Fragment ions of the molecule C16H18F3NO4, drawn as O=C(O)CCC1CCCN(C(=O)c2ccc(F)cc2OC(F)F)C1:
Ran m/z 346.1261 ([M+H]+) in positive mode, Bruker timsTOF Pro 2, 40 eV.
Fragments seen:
# large, above 30% of base peak
139.0193 [C7H4FO2+], 189.0163 [C8H4F3O2+]
# medium, 5-30%
81.0701 [C6H9+], 95.0858 [C7H11+], 97.0650 [C6H9O+], 123.0807 [C8H11O+], 141.0151 [C7H3F2O+], 188.1088
Ion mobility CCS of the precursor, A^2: 169.5
